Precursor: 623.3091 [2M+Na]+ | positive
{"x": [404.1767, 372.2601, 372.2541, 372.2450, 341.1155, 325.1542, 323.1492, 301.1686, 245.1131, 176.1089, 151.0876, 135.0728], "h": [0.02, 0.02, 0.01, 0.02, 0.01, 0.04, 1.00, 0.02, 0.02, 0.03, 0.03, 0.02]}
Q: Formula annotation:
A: C16H20N4O2
Q: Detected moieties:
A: amide; pyridine; pyrazole
Q: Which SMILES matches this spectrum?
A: Cc1ccc(C(=O)NCC2CCOC2c2cn[nH]c2)nc1C
Q: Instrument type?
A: Bruker timsTOF Pro 2
Q: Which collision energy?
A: stepped 20/40/60 eV
Q: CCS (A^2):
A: 251.1
